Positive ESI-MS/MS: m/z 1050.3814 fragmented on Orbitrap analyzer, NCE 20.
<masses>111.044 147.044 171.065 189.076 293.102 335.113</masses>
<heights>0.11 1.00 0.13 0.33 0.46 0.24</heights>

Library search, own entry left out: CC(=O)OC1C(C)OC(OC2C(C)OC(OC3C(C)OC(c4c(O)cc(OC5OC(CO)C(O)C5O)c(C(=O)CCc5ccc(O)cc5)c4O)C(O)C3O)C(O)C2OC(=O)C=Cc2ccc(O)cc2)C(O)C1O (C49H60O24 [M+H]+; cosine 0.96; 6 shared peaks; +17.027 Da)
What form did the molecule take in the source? [M+NH4]+
What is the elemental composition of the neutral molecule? C49H60O24
Peak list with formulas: 189.076 C8H13O5+; 171.065 C8H11O4+; 147.044 C9H7O2+
What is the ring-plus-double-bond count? 20
Can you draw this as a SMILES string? CC(=O)OC1C(OC2C(C)OC(Oc3cc(O)c(C4OCC(O)C(O)C4OC4OC(C)C(O)C(O)C4O)c(O)c3C(=O)CCc3ccc(O)cc3)C(OC(=O)C=Cc3ccc(O)cc3)C2O)OC(C)C(O)C1O
